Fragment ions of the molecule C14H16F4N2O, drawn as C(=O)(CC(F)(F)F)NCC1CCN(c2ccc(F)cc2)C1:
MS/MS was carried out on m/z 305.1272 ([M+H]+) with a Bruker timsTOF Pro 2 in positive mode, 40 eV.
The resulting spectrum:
178.1036 41
176.0884 30
164.0880 17
150.0726 17
136.0567 10
124.0567 100
122.0409 18
84.0814 9
Ion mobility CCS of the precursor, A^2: 162.4
